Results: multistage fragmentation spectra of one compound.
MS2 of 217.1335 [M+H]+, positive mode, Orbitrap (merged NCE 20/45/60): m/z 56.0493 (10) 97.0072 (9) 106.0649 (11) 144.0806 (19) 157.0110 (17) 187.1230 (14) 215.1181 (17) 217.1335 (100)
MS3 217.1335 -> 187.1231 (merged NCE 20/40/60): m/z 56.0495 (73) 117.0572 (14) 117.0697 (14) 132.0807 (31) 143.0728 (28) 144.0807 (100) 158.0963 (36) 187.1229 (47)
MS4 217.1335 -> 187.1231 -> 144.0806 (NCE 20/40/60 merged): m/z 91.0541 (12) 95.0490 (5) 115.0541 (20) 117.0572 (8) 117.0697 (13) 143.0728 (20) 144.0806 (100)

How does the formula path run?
C13H17N2O+ -(CH2O)-> C12H15N2+ -(C2H5N)-> C10H10N+
Elemental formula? C13H16N2O. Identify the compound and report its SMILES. O=C1Nc2ccccc2CC12CCNCC2.
